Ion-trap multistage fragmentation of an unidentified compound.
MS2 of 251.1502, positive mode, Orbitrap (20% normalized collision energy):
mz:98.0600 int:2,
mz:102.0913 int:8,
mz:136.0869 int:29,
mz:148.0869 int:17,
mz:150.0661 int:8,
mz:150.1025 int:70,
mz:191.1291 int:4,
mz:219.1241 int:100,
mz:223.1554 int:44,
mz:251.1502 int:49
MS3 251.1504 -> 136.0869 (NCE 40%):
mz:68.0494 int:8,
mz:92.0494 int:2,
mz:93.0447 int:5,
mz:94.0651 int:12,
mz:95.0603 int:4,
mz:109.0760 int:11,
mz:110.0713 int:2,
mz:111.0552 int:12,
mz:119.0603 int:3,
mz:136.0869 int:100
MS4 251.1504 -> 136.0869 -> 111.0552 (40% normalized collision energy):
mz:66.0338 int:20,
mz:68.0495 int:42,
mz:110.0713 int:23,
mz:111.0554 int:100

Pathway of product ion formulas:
C12H19N4O2+ -(C5H9NO2)-> C7H10N3+
adduct: [M+H]+
formula: C12H18N4O2
name: 1-(2-methoxyethyl)-4-(4-methylpyrimidin-2-yl)piperazin-2-one
smiles: C1(=O)CN(c2nccc(C)n2)CCN1CCOC
